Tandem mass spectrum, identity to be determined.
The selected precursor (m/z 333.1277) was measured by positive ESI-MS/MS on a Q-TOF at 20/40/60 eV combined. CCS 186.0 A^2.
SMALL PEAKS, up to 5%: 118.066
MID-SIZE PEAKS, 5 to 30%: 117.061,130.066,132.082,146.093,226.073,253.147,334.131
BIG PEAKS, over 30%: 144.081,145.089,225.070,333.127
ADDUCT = [M+H]+
FORMULA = C17H20N2O3S
SMILES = Cc1ccc(OCCN2CCc3cc(S(N)(=O)=O)ccc32)cc1
